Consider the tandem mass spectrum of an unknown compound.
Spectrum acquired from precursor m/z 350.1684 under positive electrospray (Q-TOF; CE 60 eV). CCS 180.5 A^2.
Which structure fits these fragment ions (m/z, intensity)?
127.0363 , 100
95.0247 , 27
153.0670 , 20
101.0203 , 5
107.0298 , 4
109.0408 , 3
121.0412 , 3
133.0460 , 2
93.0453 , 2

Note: [M+H]+ assumed; M = 350.1684 - 1.0073 = 349.1611 Da.
50 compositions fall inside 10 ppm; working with C18H21F2N3O2 (+2.7 ppm; RDBE 9).
Major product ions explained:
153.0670 C7H9N2O2+, loss of C11H13F2N
127.0363 C7H5F2+, loss of C11H17N3O2
Fragment-to-structure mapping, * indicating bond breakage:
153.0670 *C(=O)c1ccn(CCOC)n1
Best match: COCCn1ccc(C(=O)NCC2(c3c(F)cccc3F)CCC2)n1 [C18H21F2N3O2]
